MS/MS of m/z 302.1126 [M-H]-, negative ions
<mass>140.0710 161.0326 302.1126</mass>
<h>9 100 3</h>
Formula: C13H16F3N3O2
Groups: alcohol, urea, pyridine, trifluoromethyl
Smiles: C(F)(F)(F)c1ccc(NC(=O)NC2(CO)CCCC2)cn1
Instrument: Orbitrap ID-X
Collision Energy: 20% (normalized)
